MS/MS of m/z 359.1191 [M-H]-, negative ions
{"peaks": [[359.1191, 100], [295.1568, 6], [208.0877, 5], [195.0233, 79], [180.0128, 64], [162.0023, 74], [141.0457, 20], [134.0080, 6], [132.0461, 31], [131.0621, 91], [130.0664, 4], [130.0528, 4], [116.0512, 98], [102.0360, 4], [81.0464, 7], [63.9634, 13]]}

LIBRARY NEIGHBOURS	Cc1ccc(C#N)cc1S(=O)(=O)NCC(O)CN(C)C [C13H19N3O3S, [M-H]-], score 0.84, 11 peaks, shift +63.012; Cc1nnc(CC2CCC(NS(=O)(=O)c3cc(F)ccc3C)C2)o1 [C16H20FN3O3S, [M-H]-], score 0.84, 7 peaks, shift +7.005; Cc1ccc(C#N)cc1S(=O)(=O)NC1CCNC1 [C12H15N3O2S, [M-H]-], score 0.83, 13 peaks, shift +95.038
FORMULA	C17H20N4O3S
FRAGMENTS	195.0233 C8H7N2O2S-; 131.0621 C8H7N2-; 116.0512 C8H6N-
SMILES	Cn1cc(C2OCCCC2NS(=O)(=O)c2cc(C#N)ccc2C)cn1
INSTRUMENT	Bruker timsTOF Pro 2
COLLISION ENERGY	40 eV
CCS	182.6
